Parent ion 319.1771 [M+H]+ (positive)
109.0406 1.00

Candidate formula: C16H22N4O3
Determine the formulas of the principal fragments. 109.0406 C5H5N2O+
Determine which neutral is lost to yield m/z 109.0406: C11H18N2O2
Resolved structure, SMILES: Cc1cc(C(=O)N(C2CC2)C2CC(=O)NC2=O)nn1C(C)(C)C
Instrument: Bruker timsTOF Pro 2
Energy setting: 60 eV
CCS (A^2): 178.2
